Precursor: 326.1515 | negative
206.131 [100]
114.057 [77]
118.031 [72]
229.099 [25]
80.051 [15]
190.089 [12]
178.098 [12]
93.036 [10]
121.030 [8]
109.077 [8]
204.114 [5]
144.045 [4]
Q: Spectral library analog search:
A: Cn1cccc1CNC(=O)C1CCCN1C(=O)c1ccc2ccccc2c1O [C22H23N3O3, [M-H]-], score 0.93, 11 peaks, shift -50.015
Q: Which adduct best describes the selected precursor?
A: [M-H]-
Q: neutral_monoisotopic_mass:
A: 327.1583
Q: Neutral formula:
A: C18H21N3O3
Q: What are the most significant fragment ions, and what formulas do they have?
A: 229.099 C13H13N2O2-; 206.131 C11H16N3O-; 118.031 C7H4NO-
Q: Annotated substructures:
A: amide; phenol; benzene ring; pyrrolidine
Q: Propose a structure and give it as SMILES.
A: Cn1cccc1CNC(=O)C1CCCN1C(=O)c1ccccc1O
Q: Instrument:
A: Bruker timsTOF Pro 2
Q: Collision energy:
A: 40 eV
Q: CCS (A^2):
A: 176.3
